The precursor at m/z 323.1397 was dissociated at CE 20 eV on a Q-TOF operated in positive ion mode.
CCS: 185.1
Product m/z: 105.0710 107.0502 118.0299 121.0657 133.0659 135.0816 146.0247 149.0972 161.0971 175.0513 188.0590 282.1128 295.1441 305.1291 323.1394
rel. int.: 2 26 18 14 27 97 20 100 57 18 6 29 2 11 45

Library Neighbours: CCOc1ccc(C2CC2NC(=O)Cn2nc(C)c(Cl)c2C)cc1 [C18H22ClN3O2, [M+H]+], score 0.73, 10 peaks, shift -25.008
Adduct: [M+H]+
Formula: C19H18N2O3
Groups: amide; benzene ring; pyridine; furan
Smiles: c1cc(C2CC2NC(=O)c2nccc3occc23)ccc1OCC
